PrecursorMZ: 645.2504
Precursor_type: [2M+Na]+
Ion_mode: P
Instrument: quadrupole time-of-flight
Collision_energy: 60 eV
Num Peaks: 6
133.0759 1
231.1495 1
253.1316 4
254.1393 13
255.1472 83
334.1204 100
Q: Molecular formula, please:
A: C14H21N3O3S
Q: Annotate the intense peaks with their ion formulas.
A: 255.1472 C14H20N2NaO+, 253.1316 C14H18N2NaO+
Q: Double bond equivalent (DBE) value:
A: 6
Q: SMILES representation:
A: c1cc(NC(=O)C(CC)CC)cc2c1CCN2S(N)(=O)=O
